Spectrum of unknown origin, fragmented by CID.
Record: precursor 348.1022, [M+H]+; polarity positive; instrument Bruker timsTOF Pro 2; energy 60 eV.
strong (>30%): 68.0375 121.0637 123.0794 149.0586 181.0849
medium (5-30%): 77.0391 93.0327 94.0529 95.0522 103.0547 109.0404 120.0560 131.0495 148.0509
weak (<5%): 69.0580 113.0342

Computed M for [M+H]+: 348.1022 - 1.0073 = 347.0949
Even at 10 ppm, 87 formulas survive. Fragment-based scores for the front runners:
C15H15FN5O2P +0.5 ppm, 100%
C11H12F3N7O3 -1.3 ppm, 100%
C14H11F2N7O2 +2.0 ppm, 100%
C16H17N3O4S +2.7 ppm, 100%
Candidates C16H17N3O4S and C11H12F3N7O3 explain the spectrum equally; C16H17N3O4S is correct (+2.7 ppm, RDBE 10).
Diagnostic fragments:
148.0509 C7H6N3O+, loss of C9H12O3S
120.0560 C6H6N3+, loss of C10H12O4S
109.0404 C5H5N2O+, loss of C11H13NO3S
103.0547 C8H7+, loss of C8H11N3O4S
94.0529 C5H6N2+, loss of C11H12NO4S
77.0391 C6H5+, loss of C10H13N3O4S; phenyl
Assign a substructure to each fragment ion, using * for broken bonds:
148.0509 *Nc1nc2n(c1C(*)=O)CCC2
120.0560 *Nc1nc2n(c1*)CCC2
103.0547 *c1ccc(C=C)cc1
77.0391 *c1ccc(*)cc1
Spectrum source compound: C=Cc1ccc(S(=O)(=O)Nc2nc3n(c2C(=O)OC)CCC3)cc1, C16H17N3O4S.
Isomeric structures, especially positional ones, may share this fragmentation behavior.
